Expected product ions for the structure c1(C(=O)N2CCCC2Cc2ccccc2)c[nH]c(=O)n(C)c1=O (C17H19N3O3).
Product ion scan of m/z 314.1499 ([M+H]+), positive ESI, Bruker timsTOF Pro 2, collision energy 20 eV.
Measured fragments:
strong (>30%): 162.1285 [C11H16N+] 314.1507 [C17H20N3O3+]
medium (5-30%): 91.0553 [C7H7+] 145.1018 [C11H13+] 153.0302 [C6H5N2O3+] 170.0570 [C6H8N3O3+] 182.0571 [C7H8N3O3+] 296.1396 [C17H18N3O2+]
Ion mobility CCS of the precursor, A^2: 166.8
